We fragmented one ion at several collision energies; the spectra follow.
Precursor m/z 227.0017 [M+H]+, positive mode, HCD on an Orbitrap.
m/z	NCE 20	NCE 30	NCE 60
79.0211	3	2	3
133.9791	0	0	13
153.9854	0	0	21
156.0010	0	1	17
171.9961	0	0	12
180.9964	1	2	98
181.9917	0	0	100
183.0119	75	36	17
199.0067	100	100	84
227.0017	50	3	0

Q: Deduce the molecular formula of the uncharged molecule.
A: C9H4ClFN2O2
Q: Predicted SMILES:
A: O=C(O)c1ncc2cc(Cl)c(F)cc2n1
